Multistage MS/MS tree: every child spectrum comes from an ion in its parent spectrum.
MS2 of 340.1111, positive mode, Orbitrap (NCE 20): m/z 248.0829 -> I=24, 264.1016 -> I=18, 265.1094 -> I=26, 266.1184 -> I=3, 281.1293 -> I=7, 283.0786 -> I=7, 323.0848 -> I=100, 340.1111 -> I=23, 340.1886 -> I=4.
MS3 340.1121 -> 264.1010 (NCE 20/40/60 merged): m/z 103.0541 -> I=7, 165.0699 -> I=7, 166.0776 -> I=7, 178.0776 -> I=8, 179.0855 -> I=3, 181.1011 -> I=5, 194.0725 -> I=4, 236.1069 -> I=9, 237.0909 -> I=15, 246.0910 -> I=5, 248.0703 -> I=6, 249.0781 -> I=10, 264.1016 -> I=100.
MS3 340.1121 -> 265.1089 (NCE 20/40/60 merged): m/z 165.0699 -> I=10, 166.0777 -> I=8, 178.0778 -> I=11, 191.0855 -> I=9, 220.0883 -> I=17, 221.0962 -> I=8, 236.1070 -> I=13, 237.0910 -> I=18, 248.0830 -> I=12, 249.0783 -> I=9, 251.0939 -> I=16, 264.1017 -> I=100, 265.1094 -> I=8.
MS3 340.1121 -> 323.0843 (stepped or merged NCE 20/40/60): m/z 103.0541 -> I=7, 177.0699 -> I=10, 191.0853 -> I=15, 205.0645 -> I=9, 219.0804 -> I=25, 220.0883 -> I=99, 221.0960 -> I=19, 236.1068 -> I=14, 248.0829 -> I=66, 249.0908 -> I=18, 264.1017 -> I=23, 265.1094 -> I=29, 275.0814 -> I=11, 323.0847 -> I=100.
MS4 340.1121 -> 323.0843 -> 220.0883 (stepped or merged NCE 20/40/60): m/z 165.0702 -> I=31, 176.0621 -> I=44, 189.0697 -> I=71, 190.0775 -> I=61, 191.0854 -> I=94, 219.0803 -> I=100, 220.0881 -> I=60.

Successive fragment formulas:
C18H18N3O2S+ -(CH4N2S)-> C17H14NO2+
C18H18N3O2S+ -(CH3N2S)-> C17H15NO2+
C18H18N3O2S+ -(H3N)-> C18H15N2O2S+ -(C2H3N2OS)-> C16H12O+
Question: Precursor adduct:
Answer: [M+H]+
Question: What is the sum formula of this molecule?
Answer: C18H17N3O2S
Question: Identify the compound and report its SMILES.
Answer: COc1cc2c(-c3ccccc3)c(C)oc2cc1C=NNC(N)=S
